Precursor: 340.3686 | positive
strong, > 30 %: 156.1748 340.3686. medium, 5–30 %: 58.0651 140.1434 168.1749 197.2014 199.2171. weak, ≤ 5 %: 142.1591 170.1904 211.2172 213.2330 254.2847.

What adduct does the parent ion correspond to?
[M+H]+
Formula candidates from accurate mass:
C21H45N3 (-0.1 ppm)
MolecularFormula:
C21H45N3
Calculated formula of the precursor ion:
C21H46N3+
Likely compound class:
Organoheterocyclic compounds / Diazinanes
Annotated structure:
CCCCC(CC)CN1CN(CC(CC)CCCC)CC(C)(N)C1
What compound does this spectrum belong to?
hexetidine
Instrument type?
Orbitrap ID-X
Energy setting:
20% (normalized)
